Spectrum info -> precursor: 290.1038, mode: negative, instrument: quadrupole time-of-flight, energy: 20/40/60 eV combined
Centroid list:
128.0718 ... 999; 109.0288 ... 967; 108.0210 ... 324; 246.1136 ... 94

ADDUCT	[M-H]-
FORMULA	C15H17NO5
SMILES	O=C(O)CN(CC1CC1)C(=O)C1COc2ccccc2O1
